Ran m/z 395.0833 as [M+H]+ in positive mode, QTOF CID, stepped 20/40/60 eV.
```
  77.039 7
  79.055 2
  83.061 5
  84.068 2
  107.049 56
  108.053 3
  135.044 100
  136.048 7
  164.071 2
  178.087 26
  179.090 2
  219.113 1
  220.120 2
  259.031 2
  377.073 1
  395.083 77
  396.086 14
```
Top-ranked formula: C18H19ClN2O4S
Which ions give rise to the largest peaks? 178.087 C10H12NO2+; 135.044 C8H7O2+; 107.049 C7H7O+
Going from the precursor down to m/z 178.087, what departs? C8H8ClNO2S
Characteristic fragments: 77.039 = phenyl
What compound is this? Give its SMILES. OC(=O)c1ccc(CN2CCN(S(=O)(=O)c3ccc(Cl)cc3)CC2)cc1
